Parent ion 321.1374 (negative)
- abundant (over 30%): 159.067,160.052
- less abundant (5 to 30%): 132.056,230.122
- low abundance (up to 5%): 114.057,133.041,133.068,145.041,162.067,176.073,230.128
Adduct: [M-H]-
Candidate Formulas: C15H27FO2S2 (+3.2 ppm), C18H18N4O2 (+5.3 ppm), C10H19F5N4O2 (+5.8 ppm), C14H23FO7 (+5.9 ppm), C16H28Cl2O2 (-6.1 ppm); 36 CHNOPSFCl formulas within 10 ppm
Formula: C18H18N4O2
Precursor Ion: C18H17N4O2-
Smiles: Cc1ccccc1CNC(=O)COc1cccc(-n2cncn2)c1
Instrument: Bruker timsTOF Pro 2
Collision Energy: 40 eV
Ccs: 175.8
